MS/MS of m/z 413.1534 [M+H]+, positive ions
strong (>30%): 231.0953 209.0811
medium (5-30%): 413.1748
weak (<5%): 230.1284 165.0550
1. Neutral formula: C22H24N2O4S
2. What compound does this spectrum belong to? 2-[(4,6,7-trimethyl-2-quinazolinyl)sulfanyl]ethyl 3,5-dimethoxybenzoate
3. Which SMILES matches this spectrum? c1(C)cc2c(C)nc(SCCOC(=O)c3cc(OC)cc(OC)c3)nc2cc1C
4. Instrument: Orbitrap ID-X
5. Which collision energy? NCE 20
